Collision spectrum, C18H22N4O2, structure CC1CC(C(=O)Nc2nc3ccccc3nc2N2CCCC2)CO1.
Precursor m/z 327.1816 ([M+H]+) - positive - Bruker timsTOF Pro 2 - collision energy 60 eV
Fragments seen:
dominant [over 30%]: [119.0613 129.0457 146.0725]
intermediate [5 to 30%]: [83.0503 102.0349 131.0611 144.0563 170.0727 171.0706 172.0515 172.0760 198.1038]
Collision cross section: 180.0
